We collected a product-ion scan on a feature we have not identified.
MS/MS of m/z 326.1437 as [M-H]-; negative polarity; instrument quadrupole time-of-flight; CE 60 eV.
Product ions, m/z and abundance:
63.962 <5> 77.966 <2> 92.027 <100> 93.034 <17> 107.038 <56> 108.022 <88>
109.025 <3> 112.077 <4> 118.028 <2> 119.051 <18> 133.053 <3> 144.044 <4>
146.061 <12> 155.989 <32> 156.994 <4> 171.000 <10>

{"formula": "C16H25NO4S", "smiles": "CC(C)COc1ccc(S(=O)(=O)NC2CCC(CO)C2)cc1"}
